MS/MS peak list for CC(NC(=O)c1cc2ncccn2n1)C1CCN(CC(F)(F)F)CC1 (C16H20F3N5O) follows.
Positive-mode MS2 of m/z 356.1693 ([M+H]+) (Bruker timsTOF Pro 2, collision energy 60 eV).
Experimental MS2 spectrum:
76.056[4] 83.010[7] [C2H2F3+] 91.031[9] 92.031[15] [C3H4F2N+] 110.022[43] [C3H3F3N+] 112.038[30] [C3H5F3N+] 118.041[12] 126.053[48] [C4H7F3N+] 138.053[41] [C5H7F3N+] 146.036[100] [C7H4N3O+] 194.116[12] [C9H15F3N+]
Collision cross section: 179.7
